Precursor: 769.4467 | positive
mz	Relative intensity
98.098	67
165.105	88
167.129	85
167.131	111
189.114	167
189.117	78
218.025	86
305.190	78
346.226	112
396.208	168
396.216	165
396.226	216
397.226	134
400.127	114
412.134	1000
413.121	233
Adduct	[2M+Na]+
Formula	C20H28FN5O
Groups	urea; benzene ring; piperidine; aryl fluoride
Smiles	CC(C)C(Cc1ccc(F)cc1)NC(=O)N1CCC(Cn2ccnn2)CC1
Name	N-[1-(4-fluorophenyl)-3-methylbutan-2-yl]-4-[(1H-1,2,3-triazol-1-yl)methyl]piperidine-1-carboxamide
Instrument	Bruker timsTOF Pro 2
Collision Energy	60 eV
Ccs	259.4
